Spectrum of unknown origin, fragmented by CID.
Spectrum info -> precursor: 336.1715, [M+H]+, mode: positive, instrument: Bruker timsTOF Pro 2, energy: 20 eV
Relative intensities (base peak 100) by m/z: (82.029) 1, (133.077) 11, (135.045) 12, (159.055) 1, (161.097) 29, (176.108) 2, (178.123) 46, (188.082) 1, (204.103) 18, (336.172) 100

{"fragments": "204.103 C12H14NO2+; 178.123 C11H16NO+; 161.097 C11H13O+", "formula": "C20H21N3O2", "rdbe": "12", "smiles": "COc1cccc(C2CCCN2C(=O)Nc2ccc3[nH]ccc3c2)c1"}
